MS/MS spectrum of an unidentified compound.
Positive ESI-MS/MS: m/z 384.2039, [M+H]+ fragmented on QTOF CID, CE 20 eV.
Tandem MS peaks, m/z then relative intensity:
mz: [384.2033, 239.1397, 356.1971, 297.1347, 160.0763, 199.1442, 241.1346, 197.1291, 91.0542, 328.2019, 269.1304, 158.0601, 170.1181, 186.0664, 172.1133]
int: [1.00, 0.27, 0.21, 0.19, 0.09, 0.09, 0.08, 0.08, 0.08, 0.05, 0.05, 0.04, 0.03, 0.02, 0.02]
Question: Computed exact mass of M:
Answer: 383.1957
Question: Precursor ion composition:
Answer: C20H26N5O3+
Question: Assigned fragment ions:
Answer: 297.1347 C16H17N4O2+; 199.1442 C10H19N2O2+; 197.1291 C10H17N2O2+
Question: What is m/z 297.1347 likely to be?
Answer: C16H17N4O2+
Question: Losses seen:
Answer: C4H9NO (morpholine) to 297.1347
Question: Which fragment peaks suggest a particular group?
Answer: 91.0542 = benzyl/tropylium
Question: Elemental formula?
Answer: C20H25N5O3
Question: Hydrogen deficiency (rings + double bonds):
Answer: 11
Question: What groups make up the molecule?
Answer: amide, benzene ring, piperidine, morpholine
Question: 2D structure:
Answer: O=C(c1cn(Cc2ccccc2)nn1)N1CCCC(C(=O)N2CCOCC2)C1
